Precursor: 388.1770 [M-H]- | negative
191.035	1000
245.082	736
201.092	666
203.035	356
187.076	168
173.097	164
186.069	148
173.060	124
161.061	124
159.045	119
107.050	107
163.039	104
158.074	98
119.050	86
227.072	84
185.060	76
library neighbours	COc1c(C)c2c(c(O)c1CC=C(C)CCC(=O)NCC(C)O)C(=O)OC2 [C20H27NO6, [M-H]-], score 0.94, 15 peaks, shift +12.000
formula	C21H27NO6
smiles	Oc1c(CC=C(C)CCC(=O)N2CC(C)(O)C2)c(OC)c(C)c2c1C(=O)OC2
instrument	Bruker timsTOF Pro 2
collision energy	60 eV
ccs	192.2
